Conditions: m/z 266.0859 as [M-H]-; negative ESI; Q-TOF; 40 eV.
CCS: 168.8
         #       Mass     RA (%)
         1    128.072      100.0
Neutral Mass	267.0929
Formula	C13H17NO3S
Groups	carboxylic acid; amide; thiophene
Smiles	Cc1ccc(CC(=O)NC(CC2CC2)C(=O)O)s1
Name	3-cyclopropyl-2-[2-(5-methylthiophen-2-yl)acetamido]propanoic acid
